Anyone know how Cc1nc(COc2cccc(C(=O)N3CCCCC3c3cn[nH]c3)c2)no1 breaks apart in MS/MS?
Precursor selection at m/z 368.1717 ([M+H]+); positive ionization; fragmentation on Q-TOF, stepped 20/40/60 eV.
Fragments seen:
92.0264 3 = C4H2N3+ | 92.0502 3 = C6H6N+ | 106.0294 3 = C6H4NO+ | 119.0611 4 = C7H7N2+
120.0449 4 = C7H6NO+ | 130.0307 2 = C8H4NO+ | 135.0921 16 = C8H11N2+ | 147.0557 5 = C8H7N2O+
217.0619 100 = C11H9N2O3+ | 300.1353 9 = C16H18N3O3+ | 368.1727 9 = C19H22N5O3+
